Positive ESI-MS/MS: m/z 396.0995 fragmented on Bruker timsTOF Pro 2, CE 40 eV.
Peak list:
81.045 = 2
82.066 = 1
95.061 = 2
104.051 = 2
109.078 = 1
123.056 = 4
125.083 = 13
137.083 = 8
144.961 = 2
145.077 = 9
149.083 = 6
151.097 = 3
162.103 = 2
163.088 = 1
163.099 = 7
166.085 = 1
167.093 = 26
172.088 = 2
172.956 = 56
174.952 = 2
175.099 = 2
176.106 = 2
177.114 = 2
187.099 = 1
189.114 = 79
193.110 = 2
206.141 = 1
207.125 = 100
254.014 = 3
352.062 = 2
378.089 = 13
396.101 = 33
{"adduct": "[M+H]+", "formula": "C17H19Cl2N5O2", "smiles": "CNc1cc(N2CC(O)CC2CNC(=O)c2cc(Cl)ccc2Cl)ncn1"}
